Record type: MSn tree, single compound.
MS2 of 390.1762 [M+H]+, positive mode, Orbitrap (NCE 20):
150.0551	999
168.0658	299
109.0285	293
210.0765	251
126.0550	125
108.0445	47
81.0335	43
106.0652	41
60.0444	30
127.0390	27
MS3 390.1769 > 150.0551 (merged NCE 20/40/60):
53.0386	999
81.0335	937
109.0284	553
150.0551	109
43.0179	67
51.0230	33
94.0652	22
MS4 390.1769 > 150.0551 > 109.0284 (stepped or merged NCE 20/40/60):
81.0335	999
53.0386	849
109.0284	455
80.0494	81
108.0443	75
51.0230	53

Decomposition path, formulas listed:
C17H28NO9+ -(C9H20O7)-> C8H8NO2+ -(C2H3N)-> C6H5O2+
Give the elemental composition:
C17H27NO9
What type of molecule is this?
Organooxygen compounds / Carbohydrates and carbohydrate conjugates
Assigned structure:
CC(=O)NC1C(OC(C)C)OC(COC(C)=O)C(OC(C)=O)C1OC(C)=O
